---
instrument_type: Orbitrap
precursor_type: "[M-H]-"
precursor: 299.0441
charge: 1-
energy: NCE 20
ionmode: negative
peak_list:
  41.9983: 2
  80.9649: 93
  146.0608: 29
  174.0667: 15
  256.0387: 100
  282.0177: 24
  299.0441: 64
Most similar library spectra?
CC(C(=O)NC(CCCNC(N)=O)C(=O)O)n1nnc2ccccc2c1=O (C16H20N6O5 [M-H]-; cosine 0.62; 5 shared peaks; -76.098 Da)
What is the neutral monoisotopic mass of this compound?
300.0528
Which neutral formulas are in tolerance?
C11H13FN4OS2 (-0.3 ppm), C11H19ClFO2PS (-0.7 ppm), C9H15F2N2O3PS (+1.6 ppm), C10H12N4O5S (-4.9 ppm); 31 CHNOPSFCl formulas within 5 ppm
What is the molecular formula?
C10H12N4O5S
For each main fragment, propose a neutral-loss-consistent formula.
256.0387 C9H10N3O4S-; 146.0608 C9H8NO-; 80.9649 HO3S-
Please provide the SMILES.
CN1c2cc(O)c(N=NC(N)=O)cc2CC1S(=O)(=O)O
Structure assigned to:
Carbazochrome sulfonic acid
